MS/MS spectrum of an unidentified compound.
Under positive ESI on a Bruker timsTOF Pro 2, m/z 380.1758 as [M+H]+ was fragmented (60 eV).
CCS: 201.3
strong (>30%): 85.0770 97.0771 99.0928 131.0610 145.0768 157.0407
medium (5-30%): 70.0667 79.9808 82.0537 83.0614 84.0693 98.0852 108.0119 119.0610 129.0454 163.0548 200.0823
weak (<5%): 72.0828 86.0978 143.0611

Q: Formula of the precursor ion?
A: C17H26N5O3S+
Q: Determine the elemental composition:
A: C17H25N5O3S
Q: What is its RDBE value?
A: 8
Q: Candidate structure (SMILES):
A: CCN(CC)S(=O)(=O)N1CCN(CC(=O)Nc2ccc(C#N)cc2)CC1
